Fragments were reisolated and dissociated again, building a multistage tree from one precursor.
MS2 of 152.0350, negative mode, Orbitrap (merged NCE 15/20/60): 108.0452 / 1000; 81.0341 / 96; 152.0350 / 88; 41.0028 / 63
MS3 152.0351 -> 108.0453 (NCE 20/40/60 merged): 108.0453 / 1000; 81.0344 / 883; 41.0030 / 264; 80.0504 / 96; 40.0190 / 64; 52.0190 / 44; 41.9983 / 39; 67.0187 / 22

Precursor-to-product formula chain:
C7H6NO3- -(CO2)-> C6H6NO-
Adduct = [M-H]-
Formula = C7H7NO3
Smiles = o1cnc(C2CC2)c1C(=O)O
